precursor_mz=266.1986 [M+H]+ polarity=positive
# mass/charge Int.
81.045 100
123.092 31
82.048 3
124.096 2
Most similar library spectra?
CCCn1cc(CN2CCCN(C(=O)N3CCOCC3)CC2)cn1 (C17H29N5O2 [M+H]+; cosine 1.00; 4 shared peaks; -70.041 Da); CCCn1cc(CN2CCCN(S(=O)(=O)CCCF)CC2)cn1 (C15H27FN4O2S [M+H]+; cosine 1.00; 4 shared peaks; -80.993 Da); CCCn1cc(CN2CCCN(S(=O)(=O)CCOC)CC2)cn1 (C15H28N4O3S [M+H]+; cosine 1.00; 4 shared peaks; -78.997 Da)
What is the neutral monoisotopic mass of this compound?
265.1903
Q: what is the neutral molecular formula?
C13H23N5O
Molecular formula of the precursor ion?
C13H24N5O+
Note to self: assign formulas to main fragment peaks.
123.092 C7H11N2+; 81.045 C4H5N2+
Detected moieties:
tertiary amine; urea; pyrazole
Compound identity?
4-{[1-(propan-2-yl)-1H-pyrazol-4-yl]methyl}-1,4-diazepane-1-carboxamide
Proposed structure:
CC(C)n1cc(CN2CCCN(C(N)=O)CC2)cn1
MS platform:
Bruker timsTOF Pro 2
Which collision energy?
40 eV
CCS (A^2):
164.2
